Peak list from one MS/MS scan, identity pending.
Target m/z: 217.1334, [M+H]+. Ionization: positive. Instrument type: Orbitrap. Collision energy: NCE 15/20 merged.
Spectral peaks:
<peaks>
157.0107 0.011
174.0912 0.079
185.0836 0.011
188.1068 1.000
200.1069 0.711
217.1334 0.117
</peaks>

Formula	C13H16N2O
Groups	methoxy; secondary amine; benzene ring; indole
Name	Tetrahydroharmine
Smiles	COc1ccc2c3c([nH]c2c1)C(C)NCC3
